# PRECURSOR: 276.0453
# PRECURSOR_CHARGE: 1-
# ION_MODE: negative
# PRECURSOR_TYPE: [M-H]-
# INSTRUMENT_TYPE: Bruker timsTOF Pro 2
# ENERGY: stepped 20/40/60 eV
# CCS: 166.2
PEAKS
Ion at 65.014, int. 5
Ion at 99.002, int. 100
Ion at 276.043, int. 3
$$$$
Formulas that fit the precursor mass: C6H10F3N3O6 (+1.5 ppm), C12H11N3O3S (+1.7 ppm), C10H13FNO5P (+3.8 ppm), C13H4FN7 (+4.9 ppm); 45 CHNOPSFCl formulas within 10 ppm
Neutral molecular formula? C12H11N3O3S
Give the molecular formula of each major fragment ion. 99.002 C3H3N2S-
Assigned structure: O=C(NCc1ccc2c(c1)OCO2)Nc1nccs1
Can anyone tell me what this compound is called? 3-[(1,3-dioxaindan-5-yl)methyl]-1-(1,3-thiazol-2-yl)urea
